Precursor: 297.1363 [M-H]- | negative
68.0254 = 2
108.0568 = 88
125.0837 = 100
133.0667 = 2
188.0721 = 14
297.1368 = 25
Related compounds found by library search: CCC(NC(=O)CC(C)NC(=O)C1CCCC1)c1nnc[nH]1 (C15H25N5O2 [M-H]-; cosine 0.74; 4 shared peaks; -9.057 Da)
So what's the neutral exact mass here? 298.1430
Formulas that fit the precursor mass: C11H21F3N4S (-1.1 ppm), C16H18N4O2 (+2.0 ppm), C15H22O6 (+6.5 ppm); 28 CHNOPSFCl formulas within 10 ppm
Top-ranked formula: C16H18N4O2
functional_groups: amide, benzene ring, furan
Give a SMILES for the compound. Cc1ccc2occ(CC(=O)NC(C)(C)c3nnc[nH]3)c2c1
MS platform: Bruker timsTOF Pro 2
CE: 20/40/60 eV combined
CCS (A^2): 172.9
